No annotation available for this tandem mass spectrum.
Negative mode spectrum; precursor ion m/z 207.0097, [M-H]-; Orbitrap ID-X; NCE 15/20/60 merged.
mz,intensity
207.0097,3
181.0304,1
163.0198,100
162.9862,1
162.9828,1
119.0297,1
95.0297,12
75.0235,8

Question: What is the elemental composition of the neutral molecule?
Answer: C10H5FO4
Question: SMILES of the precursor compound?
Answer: O=C(O)c1cc(=O)c2ccc(F)cc2o1
